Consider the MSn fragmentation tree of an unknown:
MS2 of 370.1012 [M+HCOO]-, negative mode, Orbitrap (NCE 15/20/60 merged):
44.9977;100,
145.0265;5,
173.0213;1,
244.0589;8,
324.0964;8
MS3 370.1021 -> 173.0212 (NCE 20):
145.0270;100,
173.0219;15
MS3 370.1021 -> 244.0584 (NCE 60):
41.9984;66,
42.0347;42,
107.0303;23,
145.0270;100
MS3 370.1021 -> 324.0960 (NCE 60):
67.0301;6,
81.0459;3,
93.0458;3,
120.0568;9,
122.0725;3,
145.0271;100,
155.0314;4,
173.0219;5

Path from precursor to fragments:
C16H15F3N3O4- -(CH2O2)-> C15H13F3N3O2-
1. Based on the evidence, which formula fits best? C15H14F3N3O2
2. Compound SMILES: O=C(C(O)c1cccc(C(F)(F)F)c1)N1CCn2ccnc2C1
